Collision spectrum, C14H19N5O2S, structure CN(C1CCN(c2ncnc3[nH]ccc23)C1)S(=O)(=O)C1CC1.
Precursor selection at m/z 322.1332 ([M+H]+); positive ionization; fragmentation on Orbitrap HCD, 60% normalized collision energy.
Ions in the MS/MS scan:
# peak_mz	intensity	label
70.065	26	C4H8N+
120.055	17	C6H6N3+
147.066	100	C7H7N4+
148.074	34	C7H8N4+
159.066	17	C8H7N4+
170.071	8	C10H8N3+
187.098	26	C10H11N4+
202.109	16	C10H12N5+
